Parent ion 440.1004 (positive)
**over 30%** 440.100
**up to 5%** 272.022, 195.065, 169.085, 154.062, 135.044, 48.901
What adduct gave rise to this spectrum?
[M+H]+
Which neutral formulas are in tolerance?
C22H18ClN3O5 (-0.9 ppm), C24H17F3NO2P (-4.0 ppm), C16H23Cl2N3O7 (+4.1 ppm); 133 CHNOPSFCl formulas within 5 ppm
From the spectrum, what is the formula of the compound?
C22H18ClN3O5
Give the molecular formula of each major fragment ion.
272.022 C13H7ClN3O2+
Fragment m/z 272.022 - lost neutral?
C9H12O3
Predicted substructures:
amide, methoxy, benzene ring, pyridine, aryl chloride
Predicted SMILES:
COc1cc(C(=O)Nc2ccc(Cl)c(-c3nc4ncccc4o3)c2)cc(OC)c1OC
MS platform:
Orbitrap ID-X
CE:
20% (normalized)
